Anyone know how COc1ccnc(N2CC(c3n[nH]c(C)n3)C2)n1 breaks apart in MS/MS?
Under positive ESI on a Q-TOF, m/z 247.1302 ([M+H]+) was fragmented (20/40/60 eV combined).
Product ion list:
# Large
247.1309 / 138.0667 / 109.0403 / 110.0719
# Medium
122.0719 / 81.0454 / 82.0294 / 150.0668 / 69.0455
# Small
126.0667 / 164.0825 / 95.0612
Collision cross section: 157.8
